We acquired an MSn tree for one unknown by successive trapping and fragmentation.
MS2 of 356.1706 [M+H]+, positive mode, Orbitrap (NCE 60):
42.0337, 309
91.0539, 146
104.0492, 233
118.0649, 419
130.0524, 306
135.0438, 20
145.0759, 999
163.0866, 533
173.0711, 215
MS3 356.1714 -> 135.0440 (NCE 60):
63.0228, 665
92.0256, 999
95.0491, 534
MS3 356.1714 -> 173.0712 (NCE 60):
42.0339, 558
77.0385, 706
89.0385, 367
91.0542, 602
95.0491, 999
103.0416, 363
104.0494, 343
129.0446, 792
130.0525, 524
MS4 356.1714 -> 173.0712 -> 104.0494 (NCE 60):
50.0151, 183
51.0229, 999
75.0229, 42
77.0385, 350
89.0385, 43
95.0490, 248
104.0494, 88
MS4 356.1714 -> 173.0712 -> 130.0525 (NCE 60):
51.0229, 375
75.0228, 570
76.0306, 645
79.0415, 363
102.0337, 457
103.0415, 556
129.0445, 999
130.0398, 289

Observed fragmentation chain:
C18H22N5O3+ -(C10H15N5O)-> C8H7O2+
C18H22N5O3+ -(C8H13N3O2)-> C10H9N2O+ -(C3H3NO)-> C7H6N+
C18H22N5O3+ -(C8H13N3O2)-> C10H9N2O+ -(C2H3O)-> C8H6N2+
1. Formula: C18H21N5O3
2. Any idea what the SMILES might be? C1CN(C(=O)c2cc(C#N)cc(N(C)C)c2)CCC12NC(=O)N(C)C2=O
